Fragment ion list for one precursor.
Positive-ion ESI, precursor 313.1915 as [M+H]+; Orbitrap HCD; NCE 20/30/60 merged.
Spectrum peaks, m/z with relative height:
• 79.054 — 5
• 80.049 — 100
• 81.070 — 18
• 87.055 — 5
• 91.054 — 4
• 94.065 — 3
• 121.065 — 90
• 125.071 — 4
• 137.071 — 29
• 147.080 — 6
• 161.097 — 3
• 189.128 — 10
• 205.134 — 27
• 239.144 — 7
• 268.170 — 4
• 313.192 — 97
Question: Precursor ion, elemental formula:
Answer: C19H25N2O2+
Question: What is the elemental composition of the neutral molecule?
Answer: C19H24N2O2
Question: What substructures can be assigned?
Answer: amide; methoxy; benzene ring
Question: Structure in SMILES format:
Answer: COc1ccc(C2CCCCN(C(=O)Cn3cccc3)C2)cc1
